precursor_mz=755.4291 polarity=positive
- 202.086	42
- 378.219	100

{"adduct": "[2M+H]+", "formula": "C23H27N3O2", "fragments": "378.219 C23H28N3O2+; 202.086 C12H12NO2+", "rdbe": "12", "smiles": "Cc1ccccc1N1CCN(C(=O)c2ccc(CN3CCCC3=O)cc2)CC1", "instrument": "Bruker timsTOF Pro 2", "collision_energy": "40 eV", "ccs": "284.5"}
